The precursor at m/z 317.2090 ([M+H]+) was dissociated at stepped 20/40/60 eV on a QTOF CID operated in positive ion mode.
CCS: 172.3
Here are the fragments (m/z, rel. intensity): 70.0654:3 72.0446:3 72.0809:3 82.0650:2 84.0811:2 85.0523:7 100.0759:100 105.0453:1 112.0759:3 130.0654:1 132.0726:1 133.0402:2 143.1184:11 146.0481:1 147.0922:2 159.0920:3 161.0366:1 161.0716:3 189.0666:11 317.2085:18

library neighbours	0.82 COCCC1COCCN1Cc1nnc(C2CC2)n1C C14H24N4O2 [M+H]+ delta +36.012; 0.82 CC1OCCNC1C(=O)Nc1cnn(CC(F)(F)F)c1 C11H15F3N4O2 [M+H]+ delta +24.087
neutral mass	316.2012
candidate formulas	C16H24N6O (+1.8 ppm), C15H28F4O2 (-2.6 ppm), C16H32N2S2 (+3.3 ppm), C15H29ClN4O (-4.0 ppm), C10H26F2N6O3 (-5.4 ppm); 16 CHNOPSFCl formulas within 10 ppm
formula	C16H24N6O
fragments	143.1184 C7H15N2O+; 100.0759 C5H10NO+; 85.0523 C2H5N4+
smiles	Cc1cccc(C)c1-n1nnnc1CNCC1CN(C)CCO1
name	{[1-(2,6-dimethylphenyl)-1H-1,2,3,4-tetrazol-5-yl]methyl}[(4-methylmorpholin-2-yl)methyl]amine
